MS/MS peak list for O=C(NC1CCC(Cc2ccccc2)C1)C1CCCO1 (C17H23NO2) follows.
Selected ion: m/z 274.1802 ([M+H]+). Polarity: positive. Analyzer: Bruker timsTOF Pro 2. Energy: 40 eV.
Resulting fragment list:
mz_values = [71.0499, 81.0703, 91.0548, 117.0701];
intensity_values = [40.4, 6.5, 100.0, 6.6];
annotation = ["C4H7O+", "C6H9+", "C7H7+", "C9H9+"]
Collision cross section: 170.0
